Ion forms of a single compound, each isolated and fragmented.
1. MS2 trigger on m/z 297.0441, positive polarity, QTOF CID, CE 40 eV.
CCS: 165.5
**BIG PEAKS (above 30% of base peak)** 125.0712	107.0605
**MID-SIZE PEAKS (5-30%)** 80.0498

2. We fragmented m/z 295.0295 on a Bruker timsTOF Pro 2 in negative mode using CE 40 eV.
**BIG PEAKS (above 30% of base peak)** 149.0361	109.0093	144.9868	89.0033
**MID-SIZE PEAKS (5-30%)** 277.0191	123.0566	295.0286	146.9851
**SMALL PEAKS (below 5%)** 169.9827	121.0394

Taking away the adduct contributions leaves 296.0368 from 297.0441 as [M+H]+; 296.0368 from 295.0295 as [M-H]-.
FORMULA: C13H10ClFN2O3
FRAGMENTS: from the [M+H]+ precursor, 125.0712 C6H9N2O+, 107.0605 C6H7N2+, 80.0498 C5H6N+
NAME: 3-chloro-5-fluoro-2-hydroxy-N-(5-methyl-6-oxo-1,6-dihydropyridin-3-yl)benzamide
SMILES: Cc1cc(NC(=O)c2cc(F)cc(Cl)c2O)c[nH]c1=O
